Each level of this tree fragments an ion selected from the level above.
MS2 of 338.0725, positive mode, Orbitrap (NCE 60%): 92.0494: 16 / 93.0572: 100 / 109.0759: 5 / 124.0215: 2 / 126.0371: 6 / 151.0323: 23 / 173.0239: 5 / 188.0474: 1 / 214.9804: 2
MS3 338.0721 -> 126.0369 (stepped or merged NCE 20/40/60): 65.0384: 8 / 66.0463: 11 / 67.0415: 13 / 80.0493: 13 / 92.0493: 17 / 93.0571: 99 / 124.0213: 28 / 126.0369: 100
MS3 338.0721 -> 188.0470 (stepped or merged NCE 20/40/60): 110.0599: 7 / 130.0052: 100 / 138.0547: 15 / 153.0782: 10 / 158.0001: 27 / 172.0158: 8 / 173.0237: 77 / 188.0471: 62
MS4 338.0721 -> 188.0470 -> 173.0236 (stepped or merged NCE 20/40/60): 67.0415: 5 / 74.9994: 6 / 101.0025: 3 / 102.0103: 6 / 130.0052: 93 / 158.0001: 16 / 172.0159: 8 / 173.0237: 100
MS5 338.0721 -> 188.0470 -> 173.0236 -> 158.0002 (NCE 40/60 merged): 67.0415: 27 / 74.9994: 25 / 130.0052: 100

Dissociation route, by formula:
C15H17ClN3O2S+ -(C7H6N2S)-> C8H11ClNO2+ -(CH3)-> C7H8ClNO2+ -(CH3)-> C6H5ClNO2+
ADDUCT	[M+H]+
FORMULA	C15H16ClN3O2S
SMILES	COc1cc(NC(=S)NCc2cccnc2)c(OC)cc1Cl
